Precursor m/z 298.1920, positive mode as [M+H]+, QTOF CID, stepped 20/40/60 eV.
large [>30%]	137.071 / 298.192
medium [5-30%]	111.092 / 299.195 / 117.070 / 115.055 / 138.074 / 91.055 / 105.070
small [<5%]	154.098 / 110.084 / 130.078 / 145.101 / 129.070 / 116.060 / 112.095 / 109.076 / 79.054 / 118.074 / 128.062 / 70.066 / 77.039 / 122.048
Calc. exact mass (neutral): 297.1841. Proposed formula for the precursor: C18H24N3O+. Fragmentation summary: 137.071 C7H9N2O+; 117.070 C9H9+; 111.092 C6H11N2+. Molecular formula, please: C18H23N3O. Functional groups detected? amide; benzene ring; pyrazole. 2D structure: Cc1ccccc1C1(CNC(=O)c2c(C)nn(C)c2C)CC1.
